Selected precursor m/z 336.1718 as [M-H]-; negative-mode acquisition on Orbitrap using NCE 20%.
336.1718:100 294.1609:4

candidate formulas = C20H23N3O2 (+0.1 ppm), C11H25FN7O2P (-0.2 ppm), C12H27N5O4S (+2.1 ppm), C14H29Cl2N5 (-2.7 ppm), C18H28NO3P (-4.8 ppm); 15 CHNOPSFCl formulas within 5 ppm
formula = C20H23N3O2
fragments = 294.1609 C18H20N3O-
neutral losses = C2H2O (ketene) to 294.1609
smiles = N1(c2ccccc2)CCN(C(=O)c2ccc(C)c(NC(C)=O)c2)CC1
